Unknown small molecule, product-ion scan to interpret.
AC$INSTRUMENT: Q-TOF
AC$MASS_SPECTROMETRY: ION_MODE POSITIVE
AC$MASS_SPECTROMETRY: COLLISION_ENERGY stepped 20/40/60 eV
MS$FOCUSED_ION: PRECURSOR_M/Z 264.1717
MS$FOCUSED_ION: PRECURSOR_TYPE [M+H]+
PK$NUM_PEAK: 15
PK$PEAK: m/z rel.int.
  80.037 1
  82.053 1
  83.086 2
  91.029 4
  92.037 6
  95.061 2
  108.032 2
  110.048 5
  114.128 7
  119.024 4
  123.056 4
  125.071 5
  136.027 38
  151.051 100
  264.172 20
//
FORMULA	C14H21N3O2
GROUPS	methoxy, urea, pyridine
SMILES	CC1(C(C)N(C)C(=O)Nc2cccnc2OC)CC1
